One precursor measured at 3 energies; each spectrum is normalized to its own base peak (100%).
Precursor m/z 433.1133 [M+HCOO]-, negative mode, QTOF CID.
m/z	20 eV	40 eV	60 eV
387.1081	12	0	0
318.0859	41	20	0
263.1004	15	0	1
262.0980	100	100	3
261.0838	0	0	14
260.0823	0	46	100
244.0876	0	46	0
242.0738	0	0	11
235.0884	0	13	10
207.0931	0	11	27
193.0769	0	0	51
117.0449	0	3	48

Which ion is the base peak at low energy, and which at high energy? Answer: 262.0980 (C16H12N3O-) and 260.0823 (C16H10N3O-), respectively.
FORMULA	C19H15F3N4O2
SMILES	c1ccc2c(c1)ncn2-c1ccc(C(=O)N2CC(=O)N(CC(F)(F)F)C2)cc1
